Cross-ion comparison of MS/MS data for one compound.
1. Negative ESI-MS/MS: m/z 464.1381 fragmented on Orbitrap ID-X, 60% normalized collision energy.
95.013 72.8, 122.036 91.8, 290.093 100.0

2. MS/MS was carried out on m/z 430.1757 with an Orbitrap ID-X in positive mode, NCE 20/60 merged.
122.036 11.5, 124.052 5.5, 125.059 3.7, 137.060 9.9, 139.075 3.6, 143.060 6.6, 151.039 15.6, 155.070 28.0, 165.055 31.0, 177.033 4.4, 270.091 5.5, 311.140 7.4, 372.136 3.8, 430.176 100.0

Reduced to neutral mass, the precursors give 429.1687 from 464.1381 as [M+Cl]-, 429.1684 from 430.1757 as [M+H]+.
Give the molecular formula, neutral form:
C25H23N3O4
Main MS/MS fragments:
from the [M+H]+ precursor, 165.055 C9H9O3+, 151.039 C8H7O3+, 143.060 C9H7N2+, 137.060 C8H9O2+, 125.059 C7H9O2+
Structure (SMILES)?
COc1cc(OC)cc(C(=O)Nc2ccc(-n3c(C)nc4ccccc4c3=O)cc2C)c1
